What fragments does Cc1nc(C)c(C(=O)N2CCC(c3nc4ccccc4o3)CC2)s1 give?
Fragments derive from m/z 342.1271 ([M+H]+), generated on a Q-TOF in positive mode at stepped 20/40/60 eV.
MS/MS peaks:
mz,intensity,formula
342.1288,100,C18H20N3O2S+
140.0174,59,C6H6NOS+
112.0223,13,C5H6NS+
229.0981,10,C13H13N2O2+
186.0923,9,C12H12NO+
203.1188,4,C12H15N2O+
170.0616,4,C11H8NO+
70.9960,3,
158.0609,3,C10H8NO+
132.0451,2,C8H6NO+
CCS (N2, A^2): 185.4
